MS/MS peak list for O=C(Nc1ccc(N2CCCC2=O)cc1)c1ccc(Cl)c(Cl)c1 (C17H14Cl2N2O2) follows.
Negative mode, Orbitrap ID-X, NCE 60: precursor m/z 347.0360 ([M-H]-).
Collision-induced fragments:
> 30 %: 41.9981 [CNO-] 144.9611 [C6H3Cl2-] 173.0714 [C10H9N2O-]. 5–30 %: 201.0664 [C11H9N2O2-].
